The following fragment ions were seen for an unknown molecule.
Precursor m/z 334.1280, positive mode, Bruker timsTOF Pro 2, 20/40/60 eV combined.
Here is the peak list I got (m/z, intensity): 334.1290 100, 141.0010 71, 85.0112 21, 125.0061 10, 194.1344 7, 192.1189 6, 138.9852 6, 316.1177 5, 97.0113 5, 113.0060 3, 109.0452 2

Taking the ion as [M+H]+, the neutral mass is 334.1280 - 1.0073 = 333.1207 Da.
60 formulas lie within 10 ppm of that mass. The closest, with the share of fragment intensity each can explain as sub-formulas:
C15H21F2NO3S -0.9 ppm, 96%
C18H20FNO2S +2.5 ppm, 100%
C10H19N7O4S -3.6 ppm, 89%
C8H18F3N7O2S +3.7 ppm, 35%
The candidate C18H20FNO2S wins on explained fragment intensity; error +2.5 ppm, RDBE 9.
Main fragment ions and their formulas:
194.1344 C12H17FN+, loss of C6H4O2S
192.1189 C12H15FN+, loss of C6H6O2S
141.0010 C6H5O2S+, loss of C12H16FN
125.0061 C6H5OS+, loss of C12H16FNO
85.0112 C4H5S+, loss of C14H16FNO2
Suggested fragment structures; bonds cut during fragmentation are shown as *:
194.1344 *N1CCC(Cc2ccccc2F)CC1
192.1189 *N1CCC(Cc2ccccc2F)CC1
141.0010 *Cc1ccsc1C(=O)O
125.0061 *Cc1ccsc1C(*)=O
The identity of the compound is O=C(O)c1sccc1CN1CCC(Cc2ccccc2F)CC1, formula C18H20FNO2S.
